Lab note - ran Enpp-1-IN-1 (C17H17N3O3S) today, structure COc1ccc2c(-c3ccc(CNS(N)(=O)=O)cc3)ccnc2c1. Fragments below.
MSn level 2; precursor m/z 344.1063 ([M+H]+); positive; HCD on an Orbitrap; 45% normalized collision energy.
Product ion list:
220.1001 8
235.0999 12 C16H13NO+
248.0952 2 C16H12N2O+
249.1155 6 C17H15NO+
263.1185 58 C17H15N2O+
265.1343 100 C17H17N2O+
327.0805 16 C17H15N2O3S+
344.1069 4 C17H18N3O3S+
